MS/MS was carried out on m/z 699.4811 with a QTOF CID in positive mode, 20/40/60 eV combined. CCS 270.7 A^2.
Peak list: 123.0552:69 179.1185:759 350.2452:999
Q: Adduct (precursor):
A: [2M+H]+
Q: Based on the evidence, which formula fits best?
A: C19H31N3O3
Q: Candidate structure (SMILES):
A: CCc1c(C(=O)N2CCC(C(=O)OC)C2C(C)C)cnn1CC(C)C
